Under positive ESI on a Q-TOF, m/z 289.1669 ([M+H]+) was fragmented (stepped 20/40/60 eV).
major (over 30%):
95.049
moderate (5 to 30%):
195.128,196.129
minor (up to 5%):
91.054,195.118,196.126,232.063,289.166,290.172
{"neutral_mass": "288.1586", "formula": "C15H20N4O2", "groups": "amide, tertiary amine, pyrrolidine, furan, pyrazole", "smiles": "CC(=O)Nc1ccn(C2CCN(Cc3ccc(C)o3)C2)n1"}
